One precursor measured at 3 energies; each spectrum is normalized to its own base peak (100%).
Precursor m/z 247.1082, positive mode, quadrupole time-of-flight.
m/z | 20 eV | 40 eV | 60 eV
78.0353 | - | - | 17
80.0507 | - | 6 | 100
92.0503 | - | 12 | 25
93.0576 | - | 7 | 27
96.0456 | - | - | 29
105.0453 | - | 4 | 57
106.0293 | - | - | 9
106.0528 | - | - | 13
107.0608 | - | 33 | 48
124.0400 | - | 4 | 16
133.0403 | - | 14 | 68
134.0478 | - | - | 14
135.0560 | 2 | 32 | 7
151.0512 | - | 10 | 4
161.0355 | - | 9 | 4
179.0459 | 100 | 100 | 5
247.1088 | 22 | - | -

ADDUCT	[M+H]+
FORMULA	C13H14N2O3
SMILES	O=C(O)c1ccc2c(c1)[nH]c(=O)n2C1CCCC1
